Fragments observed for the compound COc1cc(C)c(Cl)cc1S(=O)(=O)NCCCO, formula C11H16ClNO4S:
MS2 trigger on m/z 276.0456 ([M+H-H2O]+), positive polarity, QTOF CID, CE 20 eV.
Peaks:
91.053 <4%> / 125.016 <4%> / 127.031 <7%> / 155.025 <6%> / 171.021 <8%> / 218.989 <100%> / 248.015 <18%> / 276.045 <12%>
